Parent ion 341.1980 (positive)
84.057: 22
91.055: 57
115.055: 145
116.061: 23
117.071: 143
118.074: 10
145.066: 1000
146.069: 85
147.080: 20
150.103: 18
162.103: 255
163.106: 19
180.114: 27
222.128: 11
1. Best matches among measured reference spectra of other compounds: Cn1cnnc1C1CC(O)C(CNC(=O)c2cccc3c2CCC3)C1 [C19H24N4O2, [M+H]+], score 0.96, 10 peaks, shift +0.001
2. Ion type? [M+H]+
3. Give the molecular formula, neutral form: C19H24N4O2
4. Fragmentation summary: 162.103 C9H12N3+; 145.066 C10H9O+; 117.071 C9H9+; 115.055 C9H7+; 91.055 C7H7+
5. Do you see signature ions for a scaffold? 91.055 = benzyl/tropylium
6. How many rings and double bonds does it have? 10
7. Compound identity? 3-cyclopropyl-N-{[(1R,2R,4S)-2-hydroxy-4-(4-methyl-4H-1,2,4-triazol-3-yl)cyclopentyl]methyl}benzamide
8. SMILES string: C1C(c2nncn2C)CC(O)C1CNC(=O)c1cccc(C2CC2)c1
9. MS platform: Bruker timsTOF Pro 2
10. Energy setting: 40 eV
11. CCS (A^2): 188.7
